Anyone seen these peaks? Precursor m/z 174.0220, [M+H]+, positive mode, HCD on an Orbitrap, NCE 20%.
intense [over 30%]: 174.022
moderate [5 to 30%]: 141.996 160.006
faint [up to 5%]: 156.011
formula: C6H7NO3S
neutral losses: CH4O (methanol) to 141.996
groups: carboxylic acid, methoxy, thiazole
smiles: COCc1nc(C(=O)O)cs1
